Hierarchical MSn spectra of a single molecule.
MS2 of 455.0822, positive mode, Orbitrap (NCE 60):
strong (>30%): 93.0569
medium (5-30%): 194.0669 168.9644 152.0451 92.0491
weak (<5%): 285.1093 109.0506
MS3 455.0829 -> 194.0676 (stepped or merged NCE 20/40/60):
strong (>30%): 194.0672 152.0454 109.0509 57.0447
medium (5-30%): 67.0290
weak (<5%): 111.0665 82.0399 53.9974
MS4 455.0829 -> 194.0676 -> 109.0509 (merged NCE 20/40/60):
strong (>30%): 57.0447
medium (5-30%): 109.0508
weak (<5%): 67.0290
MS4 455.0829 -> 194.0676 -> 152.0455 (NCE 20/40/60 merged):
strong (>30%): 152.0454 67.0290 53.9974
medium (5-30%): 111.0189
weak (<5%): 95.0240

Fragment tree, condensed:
C20H20BrN6O2+ -(C13H12BrN)-> C7H8N5O2+ -(CH2N2)-> C6H6N3O2+
adduct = [M+H]+
formula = C20H19BrN6O2
smiles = Cn1c(=O)c2c(nc(NCc3cccnc3)n2Cc2cccc(Br)c2)n(C)c1=O
